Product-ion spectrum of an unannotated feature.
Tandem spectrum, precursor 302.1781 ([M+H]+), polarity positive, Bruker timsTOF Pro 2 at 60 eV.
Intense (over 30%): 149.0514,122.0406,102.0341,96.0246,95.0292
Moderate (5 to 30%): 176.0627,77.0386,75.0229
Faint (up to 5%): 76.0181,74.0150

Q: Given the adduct [M+H]+, what is the neutral mass? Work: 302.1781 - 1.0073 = 301.1708 Da.
Candidates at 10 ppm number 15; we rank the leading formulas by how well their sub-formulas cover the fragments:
C16H20FN5 +1.8 ppm, 100%
C13H21F2N5O -2.0 ppm, 68%
C13H24FN5S -9.4 ppm, 66%
C15H27NO3S -1.1 ppm, 62%
Looks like C16H20FN5 is the answer: fragments fit, +1.8 ppm, RDBE 9.
Product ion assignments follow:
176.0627 C9H7FN3+, loss of C7H14N2
122.0406 C7H5FN+, loss of C9H16N4
102.0341 C7H4N+, loss of C9H17FN4
95.0292 C6H4F+, loss of C10H17N5
77.0386 C6H5+, loss of C10H16FN5; phenyl
75.0229 C6H3+, loss of C10H18FN5
For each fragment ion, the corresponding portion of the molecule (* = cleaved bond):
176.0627 *Cc1ccc(-n2cncn2)c(F)c1
95.0292 *c1ccc(*)c(F)c1
Pretty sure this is Fc1cc(CN2CCC3CCC(C2)N3)ccc1-n1cncn1 - formula checks out as C16H20FN5.
